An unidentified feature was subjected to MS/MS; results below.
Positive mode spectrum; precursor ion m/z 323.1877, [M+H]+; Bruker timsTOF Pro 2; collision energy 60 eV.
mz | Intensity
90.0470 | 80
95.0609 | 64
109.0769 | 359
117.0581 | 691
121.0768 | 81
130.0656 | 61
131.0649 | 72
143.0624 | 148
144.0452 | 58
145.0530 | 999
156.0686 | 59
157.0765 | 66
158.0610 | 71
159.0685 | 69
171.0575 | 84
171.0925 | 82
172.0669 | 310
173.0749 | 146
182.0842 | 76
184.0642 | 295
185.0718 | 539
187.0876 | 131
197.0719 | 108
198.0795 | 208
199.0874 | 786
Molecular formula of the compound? C19H22N4O. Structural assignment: COc1cccc2c(N3CCC(c4ccnn4C)CC3)ccnc12.
